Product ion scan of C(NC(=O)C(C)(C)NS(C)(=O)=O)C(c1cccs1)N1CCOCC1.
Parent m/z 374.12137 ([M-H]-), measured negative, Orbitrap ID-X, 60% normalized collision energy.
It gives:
large (30-100%):
93.99627; 101.07152
medium (5-30%):
63.96193; 78.97282; 78.98535; 124.02210; 134.02760
small (0-5%):
76.96975
